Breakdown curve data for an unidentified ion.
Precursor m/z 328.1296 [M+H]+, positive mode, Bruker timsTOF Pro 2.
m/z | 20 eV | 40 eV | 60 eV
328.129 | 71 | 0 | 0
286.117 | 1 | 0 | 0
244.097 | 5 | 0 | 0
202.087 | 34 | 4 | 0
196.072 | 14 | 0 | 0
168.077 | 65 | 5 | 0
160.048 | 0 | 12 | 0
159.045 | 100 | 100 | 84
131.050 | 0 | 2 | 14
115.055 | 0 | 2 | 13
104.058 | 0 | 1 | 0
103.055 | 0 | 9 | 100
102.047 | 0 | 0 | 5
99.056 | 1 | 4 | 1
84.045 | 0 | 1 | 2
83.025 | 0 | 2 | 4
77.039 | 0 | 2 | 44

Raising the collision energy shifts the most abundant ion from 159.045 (C10H7O2+) to 103.055 (C8H7+).
Question: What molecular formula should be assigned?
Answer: C17H17N3O4
Question: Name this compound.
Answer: 2-(5-methyl-1,3,4-oxadiazol-2-yl)-4-(3-methyl-1-benzofuran-2-carbonyl)morpholine
Question: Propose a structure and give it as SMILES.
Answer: c1ccc2c(C)c(C(=O)N3CCOC(c4nnc(C)o4)C3)oc2c1
